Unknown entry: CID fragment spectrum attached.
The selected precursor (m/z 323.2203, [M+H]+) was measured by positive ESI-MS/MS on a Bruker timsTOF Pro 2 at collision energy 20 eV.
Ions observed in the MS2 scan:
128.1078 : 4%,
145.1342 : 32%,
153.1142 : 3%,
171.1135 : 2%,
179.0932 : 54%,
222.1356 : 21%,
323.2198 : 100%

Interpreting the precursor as [M+H]+ gives M = 323.2203 - 1.0073, i.e. 322.2130 Da.
There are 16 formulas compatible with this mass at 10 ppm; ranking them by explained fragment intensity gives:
C15H26N6O2 +4.0 ppm, 100%
C15H34N2OS2 +5.5 ppm, 96%
C14H30N2O6 +8.2 ppm, 96%
C10H27ClN10 +6.7 ppm, 93%
C10H24F2N10 -7.2 ppm, 77%
Chosen: C15H26N6O2. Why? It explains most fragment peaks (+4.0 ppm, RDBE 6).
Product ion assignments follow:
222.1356 C10H16N5O+, loss of C5H11NO
179.0932 C8H11N4O+, loss of C7H16N2O
145.1342 C7H17N2O+, loss of C8H10N4O
128.1078 C7H14NO+, loss of C8H13N5O
The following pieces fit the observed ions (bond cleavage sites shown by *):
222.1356 *CCNC(=O)Nc1cc2n(n1)CCN(C)C2
179.0932 *C(=O)Nc1cc2n(n1)CCN(C)C2
145.1342 *NCCN1CCOC(C)C1
128.1078 *CCN1CCOC(C)C1
ID: CC1CN(CCNC(=O)Nc2cc3n(n2)CCN(C)C3)CCO1  FORMULA: C15H26N6O2
